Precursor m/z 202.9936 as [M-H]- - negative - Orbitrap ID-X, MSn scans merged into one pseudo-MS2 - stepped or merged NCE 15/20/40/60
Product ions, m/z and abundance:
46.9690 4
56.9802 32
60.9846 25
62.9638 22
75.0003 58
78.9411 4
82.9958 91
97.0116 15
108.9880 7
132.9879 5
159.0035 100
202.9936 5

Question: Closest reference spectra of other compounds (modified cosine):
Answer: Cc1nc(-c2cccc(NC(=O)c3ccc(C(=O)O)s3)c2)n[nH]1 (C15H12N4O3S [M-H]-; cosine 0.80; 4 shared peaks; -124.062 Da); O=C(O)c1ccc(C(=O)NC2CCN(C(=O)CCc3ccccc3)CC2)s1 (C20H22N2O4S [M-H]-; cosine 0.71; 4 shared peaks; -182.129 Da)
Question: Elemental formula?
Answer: C7H9O3PS
Question: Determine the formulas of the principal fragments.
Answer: 159.0035 C6H8OPS-, 132.9879 C4H6OPS-, 82.9958 C4H3S-, 75.0003 C2H4OP-, 60.9846 CH2OP-
Question: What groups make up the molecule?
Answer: carboxylic acid; thiophene
Question: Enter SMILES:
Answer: CP(C)(=O)c1csc(C(=O)O)c1
